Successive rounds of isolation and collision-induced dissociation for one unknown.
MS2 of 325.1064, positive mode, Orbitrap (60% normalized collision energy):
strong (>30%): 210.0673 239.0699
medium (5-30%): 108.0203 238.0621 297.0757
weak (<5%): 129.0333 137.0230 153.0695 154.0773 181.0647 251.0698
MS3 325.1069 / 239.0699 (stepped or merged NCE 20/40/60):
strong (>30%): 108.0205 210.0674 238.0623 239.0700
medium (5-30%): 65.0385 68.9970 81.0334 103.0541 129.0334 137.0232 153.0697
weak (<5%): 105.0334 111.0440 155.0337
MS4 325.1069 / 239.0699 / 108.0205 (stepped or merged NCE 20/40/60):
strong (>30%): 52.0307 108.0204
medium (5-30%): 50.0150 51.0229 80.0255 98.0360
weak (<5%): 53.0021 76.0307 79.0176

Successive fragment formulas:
C19H17O5+, minus C4H6O2 gives C15H11O3+
Question: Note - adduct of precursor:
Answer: [M+H]+
Question: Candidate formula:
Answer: C19H16O5
Question: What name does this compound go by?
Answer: Efloxate
Question: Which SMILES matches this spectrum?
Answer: CCOC(=O)COc1ccc2c(=O)cc(-c3ccccc3)oc2c1
